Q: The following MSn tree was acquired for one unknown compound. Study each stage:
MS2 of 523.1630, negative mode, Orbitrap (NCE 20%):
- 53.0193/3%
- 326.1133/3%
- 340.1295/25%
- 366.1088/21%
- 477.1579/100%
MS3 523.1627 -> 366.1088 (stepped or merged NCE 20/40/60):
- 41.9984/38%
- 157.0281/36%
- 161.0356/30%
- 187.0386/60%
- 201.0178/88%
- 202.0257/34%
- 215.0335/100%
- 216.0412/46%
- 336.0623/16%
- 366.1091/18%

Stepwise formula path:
C26H24FN4O7- -(C7H8FNO2)-> C19H16N3O5-
Q: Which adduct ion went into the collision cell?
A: [M+HCOO]-
Q: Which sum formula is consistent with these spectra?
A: C25H23FN4O5
Q: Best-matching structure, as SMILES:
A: c1cc(F)ccc1NC(=O)Cn1c(=O)n(CCc2ccc(OC)c(OC)c2)c(=O)c2ncccc21
